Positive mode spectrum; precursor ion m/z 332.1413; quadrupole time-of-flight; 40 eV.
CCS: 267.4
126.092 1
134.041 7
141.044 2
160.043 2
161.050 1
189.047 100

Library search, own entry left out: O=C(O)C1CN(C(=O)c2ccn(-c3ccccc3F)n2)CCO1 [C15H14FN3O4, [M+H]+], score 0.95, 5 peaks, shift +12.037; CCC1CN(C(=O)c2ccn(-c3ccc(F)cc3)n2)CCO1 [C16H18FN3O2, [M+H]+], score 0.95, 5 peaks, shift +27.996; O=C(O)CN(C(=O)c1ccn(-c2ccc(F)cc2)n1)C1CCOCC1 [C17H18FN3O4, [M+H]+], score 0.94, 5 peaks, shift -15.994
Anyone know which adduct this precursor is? [M+H]+
Neutral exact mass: 331.1332
Composition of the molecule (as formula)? C17H18FN3O3
To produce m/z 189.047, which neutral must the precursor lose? C7H13NO2
Name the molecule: rac-(2R,4R)-1-[1-(4-fluorophenyl)-1H-pyrazole-3-carbonyl]-2-methylpiperidine-4-carboxylic acid
What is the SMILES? CC1CC(C(=O)O)CCN1C(=O)c1ccn(-c2ccc(F)cc2)n1
